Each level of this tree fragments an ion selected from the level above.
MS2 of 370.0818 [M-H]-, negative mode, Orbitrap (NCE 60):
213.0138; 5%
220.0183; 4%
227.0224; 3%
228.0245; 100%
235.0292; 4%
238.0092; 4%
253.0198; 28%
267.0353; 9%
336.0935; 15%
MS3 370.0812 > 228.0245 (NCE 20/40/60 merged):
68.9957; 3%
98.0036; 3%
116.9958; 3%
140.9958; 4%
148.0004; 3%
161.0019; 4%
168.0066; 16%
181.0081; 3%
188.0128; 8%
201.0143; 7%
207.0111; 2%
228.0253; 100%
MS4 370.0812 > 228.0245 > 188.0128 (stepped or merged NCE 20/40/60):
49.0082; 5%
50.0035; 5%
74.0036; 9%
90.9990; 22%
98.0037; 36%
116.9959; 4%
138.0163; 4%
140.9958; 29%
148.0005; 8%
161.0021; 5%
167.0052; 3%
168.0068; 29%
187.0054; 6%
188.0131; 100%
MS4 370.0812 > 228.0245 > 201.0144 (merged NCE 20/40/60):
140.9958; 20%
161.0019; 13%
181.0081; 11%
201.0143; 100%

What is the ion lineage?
C14H14F6N3S- -(C6H10N2S)-> C8H4F6N- -(F2H2)-> C8H2F4N-
C14H14F6N3S- -(C6H10N2S)-> C8H4F6N- -(CHN)-> C7H3F6-
formula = C14H15F6N3S
smiles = S=C(NCC1CCCN1)Nc1cc(C(F)(F)F)cc(C(F)(F)F)c1
